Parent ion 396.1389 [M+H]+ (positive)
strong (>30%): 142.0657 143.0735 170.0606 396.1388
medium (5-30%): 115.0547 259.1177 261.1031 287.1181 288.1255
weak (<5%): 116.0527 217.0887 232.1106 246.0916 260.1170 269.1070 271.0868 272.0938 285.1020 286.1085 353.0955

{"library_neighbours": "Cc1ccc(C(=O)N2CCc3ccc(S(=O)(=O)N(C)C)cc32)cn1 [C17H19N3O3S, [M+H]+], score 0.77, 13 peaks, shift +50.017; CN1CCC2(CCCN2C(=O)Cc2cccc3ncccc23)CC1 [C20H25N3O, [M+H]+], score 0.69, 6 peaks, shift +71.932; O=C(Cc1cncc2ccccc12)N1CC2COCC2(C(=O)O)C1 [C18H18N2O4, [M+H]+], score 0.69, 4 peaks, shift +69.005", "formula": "C21H21N3O3S", "fragments": "288.1255 C19H16N2O+, 287.1181 C19H15N2O+, 170.0606 C11H8NO+, 143.0735 C10H9N+, 142.0657 C10H8N+", "name": "N,N-dimethyl-1-(2-methylquinoline-4-carbonyl)-2,3-dihydro-1H-indole-6-sulfonamide", "smiles": "Cc1cc(C(=O)N2CCc3ccc(S(=O)(=O)N(C)C)cc32)c2ccccc2n1", "instrument": "Bruker timsTOF Pro 2", "collision_energy": "stepped 20/40/60 eV", "ccs": "186.9"}
